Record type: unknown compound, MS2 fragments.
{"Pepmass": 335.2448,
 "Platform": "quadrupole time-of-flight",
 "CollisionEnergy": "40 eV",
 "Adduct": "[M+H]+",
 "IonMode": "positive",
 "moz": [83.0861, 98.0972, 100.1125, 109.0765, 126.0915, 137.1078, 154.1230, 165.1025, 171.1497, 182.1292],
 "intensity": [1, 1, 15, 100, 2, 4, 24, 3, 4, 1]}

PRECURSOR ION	C18H31N4O2+
FORMULA	C18H30N4O2
SMILES	Cc1n[nH]c(C)c1CC(C)C(=O)NCCC(=O)N1CCCCC1C
NAME	3-(3,5-dimethyl-1H-pyrazol-4-yl)-2-methyl-N-[3-(2-methylpiperidin-1-yl)-3-oxopropyl]propanamide
